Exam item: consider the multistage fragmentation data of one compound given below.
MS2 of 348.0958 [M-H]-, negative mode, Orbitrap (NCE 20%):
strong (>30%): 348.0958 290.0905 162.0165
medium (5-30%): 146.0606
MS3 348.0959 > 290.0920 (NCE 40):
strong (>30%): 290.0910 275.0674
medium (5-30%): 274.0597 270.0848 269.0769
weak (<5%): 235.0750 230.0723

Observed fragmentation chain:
C17H13F3N3O2- -(C2H2O2)-> C15H11F3N3-
FORMULA	C17H14F3N3O2
SMILES	Cn1ccc2c(OCC(=O)Nc3ccc(C(F)(F)F)nc3)cccc21
NAME	EiM08-38345
